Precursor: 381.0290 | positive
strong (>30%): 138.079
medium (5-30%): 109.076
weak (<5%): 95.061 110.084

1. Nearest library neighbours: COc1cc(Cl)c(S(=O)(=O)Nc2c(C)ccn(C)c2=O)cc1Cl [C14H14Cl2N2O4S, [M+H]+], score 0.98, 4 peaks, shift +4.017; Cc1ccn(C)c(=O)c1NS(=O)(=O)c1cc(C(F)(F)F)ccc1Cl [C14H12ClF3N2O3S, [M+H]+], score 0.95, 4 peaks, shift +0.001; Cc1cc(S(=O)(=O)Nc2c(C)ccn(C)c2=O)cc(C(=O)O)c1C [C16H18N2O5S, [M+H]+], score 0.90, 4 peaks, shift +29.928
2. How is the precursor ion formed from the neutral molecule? [M+H]+
3. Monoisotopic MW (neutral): 380.0209
4. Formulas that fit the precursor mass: C14H12ClF3N2O3S (+2.1 ppm), C15H19ClFO2PS2 (-5.1 ppm), C17H15Cl2N2O2P (-8.1 ppm); 207 CHNOPSFCl formulas within 10 ppm
5. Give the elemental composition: C14H12ClF3N2O3S
6. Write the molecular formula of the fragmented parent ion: C14H13ClF3N2O3S+
7. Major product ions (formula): 138.079 C7H10N2O+; 110.084 C6H10N2+; 109.076 C6H9N2+
8. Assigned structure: Clc1cc(C(F)(F)F)cc(S(=O)(=O)Nc2c(C)ccn(C)c2=O)c1
9. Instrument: Bruker timsTOF Pro 2
10. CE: 40 eV
11. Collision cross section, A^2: 173.9
